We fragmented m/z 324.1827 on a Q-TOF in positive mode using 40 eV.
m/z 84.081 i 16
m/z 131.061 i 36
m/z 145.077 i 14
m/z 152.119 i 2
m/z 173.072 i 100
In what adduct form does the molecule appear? [M+H]+. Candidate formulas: C18H21N5O (+2.5 ppm), C16H26N3O2P (-2.6 ppm), C14H29NO5S (-3.8 ppm), C13H27FN3O3P (-6.1 ppm), C12H26ClN5O3 (+9.3 ppm); 22 CHNOPSFCl formulas within 10 ppm. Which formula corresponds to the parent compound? C18H21N5O. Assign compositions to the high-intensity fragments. 173.072 C10H9N2O+, 131.061 C8H7N2+, 84.081 C5H10N+. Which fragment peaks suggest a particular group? 84.081 = tetrahydropyridinium (piperidine type). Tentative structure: O=C(CCc1nc2ccccc2[nH]1)N1CCCC(n2cccn2)C1. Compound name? 3-(1H-1,3-benzodiazol-2-yl)-1-[3-(1H-pyrazol-1-yl)piperidin-1-yl]propan-1-one.
